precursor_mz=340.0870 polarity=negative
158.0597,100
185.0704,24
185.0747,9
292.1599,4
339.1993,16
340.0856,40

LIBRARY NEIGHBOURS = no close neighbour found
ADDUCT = [M-H]-
FORMULA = C16H15N5O2S
GROUPS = amide, benzene ring
SMILES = CCc1nnc(NC(=O)c2nn(-c3cccc(C)c3)ccc2=O)s1
INSTRUMENT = Bruker timsTOF Pro 2
COLLISION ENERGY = 20 eV
CCS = 198.9
